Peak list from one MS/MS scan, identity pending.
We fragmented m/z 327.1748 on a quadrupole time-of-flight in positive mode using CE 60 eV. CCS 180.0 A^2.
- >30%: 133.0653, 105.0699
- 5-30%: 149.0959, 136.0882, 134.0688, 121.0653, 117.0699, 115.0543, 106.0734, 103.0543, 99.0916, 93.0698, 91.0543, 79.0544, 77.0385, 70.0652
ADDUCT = [M+H]+
FORMULA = C16H26N2O3S
SMILES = COc1cc(C)c(C(C)C)cc1S(=O)(=O)N1CCN(C)CC1
